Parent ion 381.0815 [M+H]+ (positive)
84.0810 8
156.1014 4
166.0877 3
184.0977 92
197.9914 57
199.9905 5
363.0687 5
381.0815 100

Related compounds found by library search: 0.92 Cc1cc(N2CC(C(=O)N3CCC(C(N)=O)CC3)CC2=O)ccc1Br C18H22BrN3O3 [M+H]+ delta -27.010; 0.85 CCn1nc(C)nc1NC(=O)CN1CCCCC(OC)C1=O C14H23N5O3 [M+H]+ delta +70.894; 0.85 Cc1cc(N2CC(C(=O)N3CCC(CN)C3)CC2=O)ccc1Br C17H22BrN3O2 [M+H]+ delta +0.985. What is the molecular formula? C17H21BrN2O3. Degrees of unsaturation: 8. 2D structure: Cc1cc(N2CC(C(=O)N3CCC(C)(O)C3)CC2=O)ccc1Br. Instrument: Bruker timsTOF Pro 2. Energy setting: 20 eV. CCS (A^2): 186.7.
